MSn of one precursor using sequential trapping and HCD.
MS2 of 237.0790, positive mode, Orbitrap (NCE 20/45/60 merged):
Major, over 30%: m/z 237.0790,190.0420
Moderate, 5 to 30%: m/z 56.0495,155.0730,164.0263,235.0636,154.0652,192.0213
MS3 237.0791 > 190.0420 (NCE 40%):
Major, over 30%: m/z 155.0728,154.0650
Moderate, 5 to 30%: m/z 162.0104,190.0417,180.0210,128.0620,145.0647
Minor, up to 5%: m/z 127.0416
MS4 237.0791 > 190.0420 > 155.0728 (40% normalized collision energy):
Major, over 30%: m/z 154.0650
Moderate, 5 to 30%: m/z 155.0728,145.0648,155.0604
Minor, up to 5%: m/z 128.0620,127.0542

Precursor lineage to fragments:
C12H14ClN2O+ -(CH5NO)-> C11H9ClN+ -(Cl)-> C11H9N+
Q: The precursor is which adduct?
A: [M+H]+
Q: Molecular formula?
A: C12H13ClN2O
Q: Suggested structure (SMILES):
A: O=C1Nc2cc(Cl)ccc2C12CCNCC2
